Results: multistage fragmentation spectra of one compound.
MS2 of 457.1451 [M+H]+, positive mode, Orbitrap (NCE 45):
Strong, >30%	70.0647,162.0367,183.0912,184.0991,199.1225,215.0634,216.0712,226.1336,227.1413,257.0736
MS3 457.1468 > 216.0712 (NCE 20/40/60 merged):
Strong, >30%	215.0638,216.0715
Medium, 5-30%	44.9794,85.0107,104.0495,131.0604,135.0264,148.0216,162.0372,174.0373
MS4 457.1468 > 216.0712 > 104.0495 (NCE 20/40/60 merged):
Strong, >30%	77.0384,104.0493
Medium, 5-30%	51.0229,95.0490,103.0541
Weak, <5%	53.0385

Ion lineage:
C23H26ClN4O2S+ -(C11H14ClN2O2)-> C12H12N2S+ -(C5H6NS)-> C7H6N+
Formula: C23H25ClN4O2S
Smiles: COc1ccc(NC(=O)CSC2=NC3(CCN(C)CC3)N=C2c2ccccc2)cc1Cl
